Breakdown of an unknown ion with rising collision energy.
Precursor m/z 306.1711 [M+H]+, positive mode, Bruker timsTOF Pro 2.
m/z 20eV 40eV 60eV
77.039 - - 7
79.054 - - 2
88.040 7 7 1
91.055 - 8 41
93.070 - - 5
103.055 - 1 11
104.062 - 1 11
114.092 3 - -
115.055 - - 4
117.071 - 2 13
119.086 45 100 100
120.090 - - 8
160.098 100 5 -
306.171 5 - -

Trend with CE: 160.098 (C7H14NO3+) dominant early, 119.086 (C9H11+) dominant late.
Product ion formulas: 160.098 C7H14NO3+; 119.086 C9H11+; 117.071 C9H9+; 104.062 C8H8+; 103.055 C8H7+; 91.055 C7H7+. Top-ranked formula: C17H23NO4. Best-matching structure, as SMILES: Cc1ccc(C)c(CC(=O)N(CC(=O)O)C2CCOCC2)c1.
